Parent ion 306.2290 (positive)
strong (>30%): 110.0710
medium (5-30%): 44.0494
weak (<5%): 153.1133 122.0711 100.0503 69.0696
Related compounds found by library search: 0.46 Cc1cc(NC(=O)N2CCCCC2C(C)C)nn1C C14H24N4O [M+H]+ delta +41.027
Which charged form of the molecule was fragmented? [M+H]+
Formula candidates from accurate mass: C16H27N5O (+0.5 ppm), C16H35NS2 (+2.1 ppm), C13H28FN5O2 (-3.2 ppm), C14H32N3O2P (-4.9 ppm), C15H31NO5 (+4.9 ppm)
Provide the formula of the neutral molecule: C16H27N5O
Which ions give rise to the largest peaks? 110.0710 C5H8N3+, 44.0494 C2H6N+
SMILES: N(C)(Cc1nnc2n1CCC2)C(=O)NC1CCCCCCC1
MS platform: Orbitrap ID-X
Energy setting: NCE 60%
